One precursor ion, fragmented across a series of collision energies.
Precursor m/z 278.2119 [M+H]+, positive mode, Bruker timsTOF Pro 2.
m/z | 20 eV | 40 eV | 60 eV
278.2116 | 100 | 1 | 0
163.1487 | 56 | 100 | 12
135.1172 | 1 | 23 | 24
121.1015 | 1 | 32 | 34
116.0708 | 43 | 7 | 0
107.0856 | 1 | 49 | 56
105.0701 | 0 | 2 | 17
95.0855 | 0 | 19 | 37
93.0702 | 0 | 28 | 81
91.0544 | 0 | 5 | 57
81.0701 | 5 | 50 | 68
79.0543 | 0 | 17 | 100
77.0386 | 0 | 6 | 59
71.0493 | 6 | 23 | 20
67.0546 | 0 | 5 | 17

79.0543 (C6H7+) becomes the base peak at high energy, while 278.2116 (C17H28NO2+) holds that role at low energy.
State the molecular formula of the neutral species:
C17H27NO2
Annotated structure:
CC(NC(=O)C1CCCO1)C12CC3CC(CC(C3)C1)C2
Name:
N-[1-(adamantan-1-yl)ethyl]oxolane-2-carboxamide
